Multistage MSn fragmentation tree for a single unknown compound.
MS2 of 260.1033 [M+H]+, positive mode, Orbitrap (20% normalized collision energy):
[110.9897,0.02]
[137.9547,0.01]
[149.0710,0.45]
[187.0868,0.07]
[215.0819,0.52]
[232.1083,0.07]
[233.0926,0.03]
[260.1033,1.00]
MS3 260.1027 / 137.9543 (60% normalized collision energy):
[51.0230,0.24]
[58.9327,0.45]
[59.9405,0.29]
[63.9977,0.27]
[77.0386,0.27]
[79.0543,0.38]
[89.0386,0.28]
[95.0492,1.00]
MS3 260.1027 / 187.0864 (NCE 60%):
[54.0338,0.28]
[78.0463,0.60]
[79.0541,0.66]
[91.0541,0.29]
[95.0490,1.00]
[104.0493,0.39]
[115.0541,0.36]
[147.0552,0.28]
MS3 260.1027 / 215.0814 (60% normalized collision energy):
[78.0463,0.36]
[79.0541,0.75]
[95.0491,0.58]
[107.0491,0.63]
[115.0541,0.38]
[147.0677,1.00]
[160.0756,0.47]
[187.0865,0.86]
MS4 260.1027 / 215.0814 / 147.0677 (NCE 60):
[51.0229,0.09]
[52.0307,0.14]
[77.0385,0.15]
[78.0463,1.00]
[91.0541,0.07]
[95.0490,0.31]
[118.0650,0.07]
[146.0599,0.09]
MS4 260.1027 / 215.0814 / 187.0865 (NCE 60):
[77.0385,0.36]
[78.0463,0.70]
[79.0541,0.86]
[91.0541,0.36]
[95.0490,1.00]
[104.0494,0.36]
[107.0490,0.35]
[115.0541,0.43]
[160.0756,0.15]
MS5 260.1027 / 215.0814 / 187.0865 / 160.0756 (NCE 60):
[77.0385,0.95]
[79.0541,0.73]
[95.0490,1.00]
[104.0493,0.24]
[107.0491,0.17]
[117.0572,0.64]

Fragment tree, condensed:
C13H14N3O3+, minus C2H3NO2 gives C11H11N2O+
C13H14N3O3+, minus CH3NO gives C12H11N2O2+, minus CO gives C11H11N2O+, minus CHN gives C10H10NO+
1. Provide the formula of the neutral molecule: C13H13N3O3
2. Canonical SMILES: Cc1ccc2oc(NC3CCC(=O)NC3=O)nc2c1
